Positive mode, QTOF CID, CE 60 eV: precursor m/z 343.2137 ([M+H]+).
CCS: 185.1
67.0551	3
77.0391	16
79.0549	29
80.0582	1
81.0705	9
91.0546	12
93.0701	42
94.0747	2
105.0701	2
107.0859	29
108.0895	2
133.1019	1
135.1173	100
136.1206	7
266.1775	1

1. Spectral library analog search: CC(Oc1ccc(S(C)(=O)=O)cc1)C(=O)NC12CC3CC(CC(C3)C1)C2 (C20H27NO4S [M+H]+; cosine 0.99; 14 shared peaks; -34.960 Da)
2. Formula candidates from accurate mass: C13H32Cl2N6 (-0.4 ppm), C19H26N4O2 (+2.5 ppm), C17H25F3N4 (+9.6 ppm); 33 CHNOPSFCl formulas within 10 ppm
3. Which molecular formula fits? C19H26N4O2
4. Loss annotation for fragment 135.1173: C9H12N4O2
5. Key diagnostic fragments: 77.0391 = phenyl
6. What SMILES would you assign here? NC(=O)NC(=O)CNc1ccccc1NC12CC3CC(CC(C3)C1)C2
